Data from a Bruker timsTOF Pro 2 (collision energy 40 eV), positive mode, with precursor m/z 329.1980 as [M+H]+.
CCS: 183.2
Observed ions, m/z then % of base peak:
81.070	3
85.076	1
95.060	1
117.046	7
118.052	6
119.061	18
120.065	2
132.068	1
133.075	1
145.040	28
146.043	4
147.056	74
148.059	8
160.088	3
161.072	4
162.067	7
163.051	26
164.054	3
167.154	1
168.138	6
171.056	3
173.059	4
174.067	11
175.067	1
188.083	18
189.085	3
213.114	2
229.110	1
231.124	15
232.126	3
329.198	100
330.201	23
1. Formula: C18H24N4O2
2. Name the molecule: 1-(4-{imidazo[1,2-a]pyridine-6-carbonyl}piperazin-1-yl)-4-methylpentan-1-one
3. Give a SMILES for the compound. CC(C)CCC(=O)N1CCN(C(=O)c2ccc3nccn3c2)CC1
